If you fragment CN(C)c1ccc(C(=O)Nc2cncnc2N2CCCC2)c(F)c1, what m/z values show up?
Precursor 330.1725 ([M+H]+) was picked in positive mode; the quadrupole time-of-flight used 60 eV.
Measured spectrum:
[
m=166.067 i=100
m=123.048 i=25
m=138.072 i=23
m=97.045 i=19
m=109.045 i=16
m=110.050 i=12
m=149.046 i=10
m=118.065 i=8
m=91.055 i=6
m=95.028 i=6
m=122.039 i=6
m=77.039 i=5
m=191.093 i=5
m=111.058 i=5
m=177.083 i=5
m=135.067 i=4
]
